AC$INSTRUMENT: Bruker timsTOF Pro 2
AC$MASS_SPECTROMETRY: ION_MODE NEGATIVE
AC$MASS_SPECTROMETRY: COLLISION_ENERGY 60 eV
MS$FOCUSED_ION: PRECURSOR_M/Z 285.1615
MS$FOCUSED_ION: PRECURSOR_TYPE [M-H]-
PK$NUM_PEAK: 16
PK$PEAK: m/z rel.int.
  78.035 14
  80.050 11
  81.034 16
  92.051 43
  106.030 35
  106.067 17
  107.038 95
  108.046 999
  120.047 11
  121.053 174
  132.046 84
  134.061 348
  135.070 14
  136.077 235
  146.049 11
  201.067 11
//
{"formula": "C17H22N2O2", "smiles": "CCc1nc(O)c(C(=O)N2CC=CC23CCCC3)cc1C"}
